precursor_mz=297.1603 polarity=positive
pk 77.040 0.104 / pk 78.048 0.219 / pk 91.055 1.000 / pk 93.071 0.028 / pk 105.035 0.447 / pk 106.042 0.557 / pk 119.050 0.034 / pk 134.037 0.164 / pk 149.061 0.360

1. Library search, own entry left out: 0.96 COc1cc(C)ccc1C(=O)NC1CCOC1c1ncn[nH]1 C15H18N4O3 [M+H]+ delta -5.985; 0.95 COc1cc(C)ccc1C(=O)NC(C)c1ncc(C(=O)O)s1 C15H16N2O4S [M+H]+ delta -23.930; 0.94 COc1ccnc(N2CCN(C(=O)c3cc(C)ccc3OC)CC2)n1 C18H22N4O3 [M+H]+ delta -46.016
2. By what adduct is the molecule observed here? [M+H]+
3. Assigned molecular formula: C18H20N2O2
4. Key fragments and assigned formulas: 106.042 C7H6O+, 105.035 C7H5O+, 91.055 C7H7+
5. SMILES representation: COc1ccc(C)cc1C(=O)N(Cc1ccccn1)C1CC1
6. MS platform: Bruker timsTOF Pro 2
7. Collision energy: 60 eV
8. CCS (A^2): 169.0
